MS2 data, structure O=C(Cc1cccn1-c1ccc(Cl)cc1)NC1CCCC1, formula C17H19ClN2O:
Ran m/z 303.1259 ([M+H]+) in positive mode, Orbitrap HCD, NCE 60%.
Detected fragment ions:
69.0698 72 C5H9+
86.0964 51 C5H12N+
96.0443 22 C5H6NO+
154.0652 158 C11H8N+
155.0730 999 C11H9N+
157.0887 27 C11H11N+
167.0732 31 C12H9N+
190.0420 435 C11H9ClN+
192.0578 25 C11H11ClN+
